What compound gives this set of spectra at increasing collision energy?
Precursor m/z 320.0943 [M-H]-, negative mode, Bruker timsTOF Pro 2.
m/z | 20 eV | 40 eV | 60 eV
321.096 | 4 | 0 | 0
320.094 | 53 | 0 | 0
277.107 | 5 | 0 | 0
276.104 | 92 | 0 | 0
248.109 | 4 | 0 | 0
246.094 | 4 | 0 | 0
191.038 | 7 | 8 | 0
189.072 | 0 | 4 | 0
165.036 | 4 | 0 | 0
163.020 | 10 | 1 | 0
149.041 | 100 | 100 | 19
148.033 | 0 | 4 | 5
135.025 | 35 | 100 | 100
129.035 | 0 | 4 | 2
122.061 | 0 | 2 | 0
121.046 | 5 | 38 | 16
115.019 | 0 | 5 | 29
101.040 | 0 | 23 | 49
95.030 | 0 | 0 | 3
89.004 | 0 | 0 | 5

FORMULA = C16H16FNO5
SMILES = C1(N(CC(=O)O)C(=O)c2cc3cc(F)ccc3o2)CCOCC1
